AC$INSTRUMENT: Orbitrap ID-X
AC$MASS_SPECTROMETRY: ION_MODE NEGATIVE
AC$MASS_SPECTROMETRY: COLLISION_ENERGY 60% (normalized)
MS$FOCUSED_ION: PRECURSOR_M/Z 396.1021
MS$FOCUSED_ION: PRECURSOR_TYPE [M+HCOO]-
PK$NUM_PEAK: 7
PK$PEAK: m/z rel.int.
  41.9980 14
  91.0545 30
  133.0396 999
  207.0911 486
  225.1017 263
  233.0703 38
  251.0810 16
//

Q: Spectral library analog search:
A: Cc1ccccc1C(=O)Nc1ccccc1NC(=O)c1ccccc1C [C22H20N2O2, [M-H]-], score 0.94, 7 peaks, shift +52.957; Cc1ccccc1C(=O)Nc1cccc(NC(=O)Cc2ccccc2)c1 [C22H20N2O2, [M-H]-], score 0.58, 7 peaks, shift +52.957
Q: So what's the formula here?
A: C19H17N3O2S
Q: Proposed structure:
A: c1ccc(NC(=O)Nc2cccs2)c(NC(=O)c2ccccc2C)c1
